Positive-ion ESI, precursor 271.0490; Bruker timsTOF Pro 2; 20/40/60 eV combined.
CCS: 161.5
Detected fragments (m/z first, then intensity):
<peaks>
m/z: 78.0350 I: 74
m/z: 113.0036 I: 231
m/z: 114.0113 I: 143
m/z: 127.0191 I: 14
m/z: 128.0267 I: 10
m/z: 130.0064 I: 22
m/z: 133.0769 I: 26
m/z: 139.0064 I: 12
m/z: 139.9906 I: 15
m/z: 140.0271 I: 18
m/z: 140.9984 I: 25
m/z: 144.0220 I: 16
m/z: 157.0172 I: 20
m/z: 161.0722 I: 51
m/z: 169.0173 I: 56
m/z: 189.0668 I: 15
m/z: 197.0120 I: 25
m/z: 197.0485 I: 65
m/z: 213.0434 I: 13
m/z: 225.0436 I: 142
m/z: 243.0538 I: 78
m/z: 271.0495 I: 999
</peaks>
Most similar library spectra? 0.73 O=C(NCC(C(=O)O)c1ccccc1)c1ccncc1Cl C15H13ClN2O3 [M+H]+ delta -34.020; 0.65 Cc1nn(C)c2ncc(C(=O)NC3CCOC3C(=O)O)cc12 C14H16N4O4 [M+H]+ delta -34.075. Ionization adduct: [M+H]+. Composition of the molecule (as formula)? C11H11ClN2O4. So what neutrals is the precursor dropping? CO (carbon monoxide) to 243.0538; CH2O2 (formic acid (or H2O + CO)) to 225.0436. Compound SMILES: O=C(NC1CCOC1C(=O)O)c1ccncc1Cl.
